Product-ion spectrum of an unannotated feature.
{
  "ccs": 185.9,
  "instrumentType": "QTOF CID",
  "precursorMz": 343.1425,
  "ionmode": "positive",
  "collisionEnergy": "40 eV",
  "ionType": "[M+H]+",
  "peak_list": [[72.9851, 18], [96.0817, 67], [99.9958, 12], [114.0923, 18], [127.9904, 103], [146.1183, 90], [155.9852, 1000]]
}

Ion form [M+H]+; neutral M computed as 343.1425 - 1.0073 = 342.1352.
Formula: C16H23ClN2O4, +1.7 ppm, RDBE 6 (one of 62 candidates at 10 ppm).
Product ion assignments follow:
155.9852 C6H3ClNO2+, loss of C10H21NO2
146.1183 C7H16NO2+, loss of C9H8ClNO2
127.9904 C5H3ClNO+, loss of C11H21NO3
96.0817 C6H10N+, loss of C10H14ClNO4
Here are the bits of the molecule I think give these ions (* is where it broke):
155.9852 *Oc1ncc(C(*)=O)cc1Cl
146.1183 *N1CCC(CO)(COC)C1
127.9904 *Oc1ncc(*)cc1Cl
Result: {1-[5-chloro-6-(propan-2-yloxy)pyridine-3-carbonyl]-3-(methoxymethyl)pyrrolidin-3-yl}methanol | C16H23ClN2O4 | COCC1(CO)CCN(C(=O)c2cnc(OC(C)C)c(Cl)c2)C1
